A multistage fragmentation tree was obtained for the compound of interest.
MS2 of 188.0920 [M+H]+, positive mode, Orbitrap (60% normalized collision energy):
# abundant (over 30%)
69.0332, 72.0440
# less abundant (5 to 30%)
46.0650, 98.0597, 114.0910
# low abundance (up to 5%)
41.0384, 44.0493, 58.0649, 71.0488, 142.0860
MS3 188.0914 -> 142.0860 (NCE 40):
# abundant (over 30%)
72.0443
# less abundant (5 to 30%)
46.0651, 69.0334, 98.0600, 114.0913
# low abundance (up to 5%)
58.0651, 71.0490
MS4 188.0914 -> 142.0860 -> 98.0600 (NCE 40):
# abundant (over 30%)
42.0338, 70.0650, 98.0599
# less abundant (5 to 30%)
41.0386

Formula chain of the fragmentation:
C8H14NO4+ -(CH2O2)-> C7H12NO2+ -(C2H4O)-> C5H8NO+
formula: C8H13NO4
smiles: CN(C)C(=O)C1CCC(C(=O)O)O1
